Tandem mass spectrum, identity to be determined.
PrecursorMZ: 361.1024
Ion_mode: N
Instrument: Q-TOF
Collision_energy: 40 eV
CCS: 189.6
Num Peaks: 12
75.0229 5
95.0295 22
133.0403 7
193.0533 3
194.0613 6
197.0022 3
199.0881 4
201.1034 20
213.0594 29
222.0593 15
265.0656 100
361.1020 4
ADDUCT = [M-H]-
FORMULA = C18H19FN2O3S
SMILES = O=C(Nc1ccc(S(=O)(=O)NC2CCCC2)cc1)c1ccccc1F
